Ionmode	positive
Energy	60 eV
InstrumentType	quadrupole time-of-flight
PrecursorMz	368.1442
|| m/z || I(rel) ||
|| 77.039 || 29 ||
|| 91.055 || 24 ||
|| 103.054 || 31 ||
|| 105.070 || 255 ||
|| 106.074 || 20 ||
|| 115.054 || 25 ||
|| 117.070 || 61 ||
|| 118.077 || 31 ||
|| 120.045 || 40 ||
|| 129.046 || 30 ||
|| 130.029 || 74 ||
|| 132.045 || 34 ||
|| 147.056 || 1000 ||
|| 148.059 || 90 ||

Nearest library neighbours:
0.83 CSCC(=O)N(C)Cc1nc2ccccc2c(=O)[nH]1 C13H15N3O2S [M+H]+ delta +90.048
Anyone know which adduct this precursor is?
[M+H]+
Candidate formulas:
C15H16F3N7O (+0.2 ppm), C16H24ClF2NO4 (+2.0 ppm), C20H21N3O2S (+4.0 ppm), C11H25Cl2F2N5O2 (+4.3 ppm), C11H23Cl2N9O (-9.1 ppm); 87 CHNOPSFCl formulas within 10 ppm
Formula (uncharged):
C20H21N3O2S
The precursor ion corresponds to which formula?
C20H22N3O2S+
Which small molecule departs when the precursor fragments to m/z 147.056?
C12H15NOS
Substructure-indicative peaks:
91.055 = benzyl/tropylium; 77.039 = phenyl
Inferred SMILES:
CN(Cc1nc2ccccc2c(=O)[nH]1)C(=O)CSCCc1ccccc1
